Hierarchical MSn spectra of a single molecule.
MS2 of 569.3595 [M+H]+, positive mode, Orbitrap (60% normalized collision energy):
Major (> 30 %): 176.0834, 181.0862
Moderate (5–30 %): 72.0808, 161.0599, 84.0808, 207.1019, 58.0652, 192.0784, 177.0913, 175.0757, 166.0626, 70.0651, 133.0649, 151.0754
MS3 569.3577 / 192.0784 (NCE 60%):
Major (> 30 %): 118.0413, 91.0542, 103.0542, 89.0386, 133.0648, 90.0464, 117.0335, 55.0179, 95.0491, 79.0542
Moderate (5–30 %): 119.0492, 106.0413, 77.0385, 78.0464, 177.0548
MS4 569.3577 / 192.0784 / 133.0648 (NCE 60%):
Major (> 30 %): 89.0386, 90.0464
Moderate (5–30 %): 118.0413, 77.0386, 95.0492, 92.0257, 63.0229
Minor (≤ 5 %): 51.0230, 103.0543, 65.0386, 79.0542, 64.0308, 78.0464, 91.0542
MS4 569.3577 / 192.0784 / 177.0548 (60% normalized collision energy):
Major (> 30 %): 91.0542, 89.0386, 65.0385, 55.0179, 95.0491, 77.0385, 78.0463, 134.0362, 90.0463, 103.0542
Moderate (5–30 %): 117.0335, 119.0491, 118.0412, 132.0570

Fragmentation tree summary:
C33H49N2O6+, minus C22H37N2O3 gives C11H12O3+, minus C2H3O2 gives C9H9O+
C33H49N2O6+, minus C22H37N2O3 gives C11H12O3+, minus CH3 gives C10H9O3+
1. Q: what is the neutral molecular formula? C33H48N2O6
2. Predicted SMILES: C(=Cc1cc(OC)c(OC)c(OC)c1)CCCN1CCCN(CCCC=Cc2cc(OC)c(OC)c(OC)c2)CC1
